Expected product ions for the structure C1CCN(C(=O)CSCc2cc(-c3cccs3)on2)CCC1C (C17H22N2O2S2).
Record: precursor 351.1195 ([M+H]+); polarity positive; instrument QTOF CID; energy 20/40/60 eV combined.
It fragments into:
strong (>30%): 238.0002 [C10H8NO2S2+] 351.1203 [C17H23N2O2S2+] 210.0049 [C9H8NOS2+] 136.0222 [C7H6NS+]
medium (5-30%): 97.0113 114.1284 [C7H16N+] 154.9992 121.0114 112.1126 [C7H14N+] 191.9944 [C9H6NS2+] 126.1287 [C8H16N+] 110.9904 [C5H3OS+] 186.0955 [C9H16NOS+] 200.1110 [C10H18NOS+] 195.9893 [C8H6NOS2+]
weak (<5%): 109.0111 164.0172 [C8H6NOS+] 164.9834 158.1004 [C8H16NS+] 144.0850 [C7H14NS+]
